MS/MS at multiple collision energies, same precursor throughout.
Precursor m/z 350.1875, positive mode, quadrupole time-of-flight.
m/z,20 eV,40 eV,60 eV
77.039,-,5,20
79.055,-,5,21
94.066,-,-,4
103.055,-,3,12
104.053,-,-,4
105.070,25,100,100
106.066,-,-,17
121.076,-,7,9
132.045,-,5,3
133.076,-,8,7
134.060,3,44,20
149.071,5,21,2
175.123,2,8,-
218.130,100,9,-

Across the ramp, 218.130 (C12H16N3O+) is the base peak at the low end and 105.070 (C8H9+) at the high end.
Question: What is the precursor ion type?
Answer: [M+H]+
Question: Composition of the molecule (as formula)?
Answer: C21H23N3O2
Question: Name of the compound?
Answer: N-{2-methyl-6-[3-(propan-2-yl)-1,2,4-oxadiazol-5-yl]phenyl}-2-(4-methylphenyl)acetamide
Question: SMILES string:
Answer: Cc1ccc(CC(=O)Nc2c(C)cccc2-c2nc(C(C)C)no2)cc1
